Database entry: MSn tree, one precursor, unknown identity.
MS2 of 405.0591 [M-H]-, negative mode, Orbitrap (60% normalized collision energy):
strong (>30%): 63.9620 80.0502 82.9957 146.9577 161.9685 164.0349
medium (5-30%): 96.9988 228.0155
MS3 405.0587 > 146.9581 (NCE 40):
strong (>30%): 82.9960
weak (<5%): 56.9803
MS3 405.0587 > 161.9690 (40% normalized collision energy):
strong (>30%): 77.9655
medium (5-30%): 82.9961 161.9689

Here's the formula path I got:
C18H17N2O5S2- -(C14H14N2O3)-> C4H3O2S2-
C18H17N2O5S2- -(C14H13NO3)-> C4H4NO2S2-
Question: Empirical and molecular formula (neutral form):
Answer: C18H18N2O5S2
Question: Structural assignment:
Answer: O=C(c1ccc2c(c1)OCO2)N1CC2CC1CC2NS(=O)(=O)c1cccs1
